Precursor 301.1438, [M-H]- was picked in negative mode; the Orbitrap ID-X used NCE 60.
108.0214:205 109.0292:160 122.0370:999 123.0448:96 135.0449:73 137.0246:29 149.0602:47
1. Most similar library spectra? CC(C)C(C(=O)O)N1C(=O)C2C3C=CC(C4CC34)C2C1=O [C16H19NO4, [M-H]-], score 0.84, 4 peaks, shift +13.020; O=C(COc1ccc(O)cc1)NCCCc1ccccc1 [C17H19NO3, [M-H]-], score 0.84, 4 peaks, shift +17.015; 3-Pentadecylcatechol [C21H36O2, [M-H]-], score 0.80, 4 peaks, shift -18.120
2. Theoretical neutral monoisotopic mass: 302.1518
3. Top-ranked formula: C18H22O4
4. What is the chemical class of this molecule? Lignans, neolignans and related compounds > Dibenzylbutane lignans
5. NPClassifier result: Shikimates and Phenylpropanoids > Lignans > Dibenzylbutane lignans
6. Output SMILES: CC(Cc1ccc(O)c(O)c1)C(C)Cc1ccc(O)c(O)c1
7. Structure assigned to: Masoprocol
8. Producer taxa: Schisandra chinensis, Larrea tridentata, Larrea divaricata and others
